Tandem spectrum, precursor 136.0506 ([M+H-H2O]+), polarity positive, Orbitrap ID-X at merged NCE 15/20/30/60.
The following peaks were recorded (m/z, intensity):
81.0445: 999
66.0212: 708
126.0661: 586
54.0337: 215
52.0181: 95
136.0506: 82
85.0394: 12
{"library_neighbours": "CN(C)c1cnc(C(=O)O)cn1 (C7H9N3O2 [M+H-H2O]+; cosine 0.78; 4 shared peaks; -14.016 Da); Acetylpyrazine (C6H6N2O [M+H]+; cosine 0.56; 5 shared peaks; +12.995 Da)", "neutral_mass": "153.0538", "formula": "C6H7N3O2", "fragments": "81.0445 C4H5N2+", "smiles": "CNc1cnc(C(=O)O)cn1"}
